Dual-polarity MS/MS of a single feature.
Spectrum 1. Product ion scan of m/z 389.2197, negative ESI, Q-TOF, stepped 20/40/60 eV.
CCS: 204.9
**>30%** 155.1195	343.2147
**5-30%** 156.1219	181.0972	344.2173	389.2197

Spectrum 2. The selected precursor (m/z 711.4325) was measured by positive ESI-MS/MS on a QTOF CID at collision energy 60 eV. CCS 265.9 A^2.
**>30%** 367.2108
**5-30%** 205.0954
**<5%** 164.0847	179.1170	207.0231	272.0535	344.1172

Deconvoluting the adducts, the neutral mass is 344.2215 from 389.2197 as [M+HCOO]-; 344.2216 from 711.4325 as [2M+Na]+.
{"formula": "C19H28N4O2", "fragments": "from the [2M+Na]+ precursor, 367.2108 C19H28N4NaO2+, 205.0954 C9H14N2NaO2+", "smiles": "O=C(NCCNC(=O)C1CCCC1)NC1CCN(c2ccccc2)C1"}
